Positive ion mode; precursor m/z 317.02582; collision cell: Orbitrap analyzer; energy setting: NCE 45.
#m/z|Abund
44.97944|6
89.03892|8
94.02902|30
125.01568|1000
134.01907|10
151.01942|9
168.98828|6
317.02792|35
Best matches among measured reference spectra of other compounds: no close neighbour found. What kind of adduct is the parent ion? [M+H]+. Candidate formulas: C14H9ClN4OS (-0.1 ppm), C7H12ClF3O8 (+4.0 ppm), C16H10Cl2N2O (+4.8 ppm); 45 CHNOPSFCl formulas within 5 ppm. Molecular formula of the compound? C14H9ClN4OS. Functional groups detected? benzene ring, furan, aryl chloride. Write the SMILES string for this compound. Clc1ccc(Cc2nn3c(-c4ccco4)nnc3s2)cc1.
